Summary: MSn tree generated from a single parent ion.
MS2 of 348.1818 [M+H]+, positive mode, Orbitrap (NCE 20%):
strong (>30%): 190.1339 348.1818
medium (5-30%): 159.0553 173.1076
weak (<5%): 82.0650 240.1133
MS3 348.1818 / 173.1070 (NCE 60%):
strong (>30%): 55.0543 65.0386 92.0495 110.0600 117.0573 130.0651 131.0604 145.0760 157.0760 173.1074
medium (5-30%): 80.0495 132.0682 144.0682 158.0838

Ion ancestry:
C20H22N5O+, minus C9H9N3O gives C11H13N2+
{"formula": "C20H21N5O", "smiles": "n1cccc2c1CN(C(=O)Cc1[nH]nc3ccccc13)CC1CCCN21"}
